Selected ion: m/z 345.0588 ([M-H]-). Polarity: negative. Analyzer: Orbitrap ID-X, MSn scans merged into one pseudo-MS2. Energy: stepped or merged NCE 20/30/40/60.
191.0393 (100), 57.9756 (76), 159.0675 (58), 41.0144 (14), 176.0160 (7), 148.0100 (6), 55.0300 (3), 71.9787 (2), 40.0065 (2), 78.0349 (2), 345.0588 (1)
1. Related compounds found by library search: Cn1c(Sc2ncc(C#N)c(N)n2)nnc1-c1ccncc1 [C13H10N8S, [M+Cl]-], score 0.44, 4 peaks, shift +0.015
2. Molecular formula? C14H14N6OS2
3. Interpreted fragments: 191.0393 C8H7N4S-; 176.0160 C7H4N4S-; 159.0675 C8H7N4-
4. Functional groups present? amide, thioether, pyridine, thiazole
5. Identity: N-[4-({[4-methyl-5-(pyridin-4-yl)-4H-1,2,4-triazol-3-yl]sulfanyl}methyl)-1,3-thiazol-2-yl]acetamide
6. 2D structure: CC(=O)Nc1nc(CSc2nnc(-c3ccncc3)n2C)cs1
